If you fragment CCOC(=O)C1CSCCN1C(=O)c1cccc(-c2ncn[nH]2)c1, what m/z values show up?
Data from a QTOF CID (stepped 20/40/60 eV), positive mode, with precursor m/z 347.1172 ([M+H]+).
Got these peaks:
HIGH, above 30% of base peak: 172.052 [C9H6N3O+], 144.057 [C8H6N3+]
MID, 5-30%: 273.081 [C13H13N4OS+], 117.045, 90.035 [C6H4N+]
LOW, below 5%: 347.118 [C16H19N4O3S+], 301.076 [C14H13N4O2S+]
